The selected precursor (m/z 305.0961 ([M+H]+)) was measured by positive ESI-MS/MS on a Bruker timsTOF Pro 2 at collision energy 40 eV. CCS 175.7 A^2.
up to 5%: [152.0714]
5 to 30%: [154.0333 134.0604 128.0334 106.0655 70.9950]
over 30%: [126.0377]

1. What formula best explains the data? C15H16N2O3S
2. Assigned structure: CCc1nc(CC(=O)Nc2ccc(C)c(C(=O)O)c2)cs1
